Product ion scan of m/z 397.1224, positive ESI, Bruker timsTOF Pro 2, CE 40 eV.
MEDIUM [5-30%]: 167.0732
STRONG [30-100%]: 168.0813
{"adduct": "[M+H]+", "candidate_formulas": "C21H20N2O4S (+1.9 ppm), C10H20ClF3N6O5 (+3.9 ppm), C16H20F4N2O3S (+5.2 ppm), C13H27ClF2N2O3S2 (+8.0 ppm), C14H27ClF2O6S (-8.5 ppm); 181 CHNOPSFCl formulas within 10 ppm", "formula": "C21H20N2O4S", "smiles": "O=S(=O)(NC(c1ccccc1)c1ccccn1)c1ccc2c(c1)OCCCO2", "name": "N-[phenyl(pyridin-2-yl)methyl]-3,4-dihydro-2H-1,5-benzodioxepine-7-sulfonamide"}
